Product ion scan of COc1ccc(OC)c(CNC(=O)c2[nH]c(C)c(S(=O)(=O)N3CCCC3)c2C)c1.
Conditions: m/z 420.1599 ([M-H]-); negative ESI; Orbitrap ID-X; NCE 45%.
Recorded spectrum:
150.0553:369[C8H8NO2-] 167.0453:253 185.0142:335[C7H7NO3S-] 226.0773:181 227.0851:264[C10H15N2O2S-] 253.0971:280[C15H13N2O2-] 257.1286:386[C15H17N2O2-] 285.1236:999[C16H17N2O3-] 286.1313:635[C16H18N2O3-] 302.1264:519 350.0931:282[C16H18N2O5S-] 420.1594:722[C20H26N3O5S-]
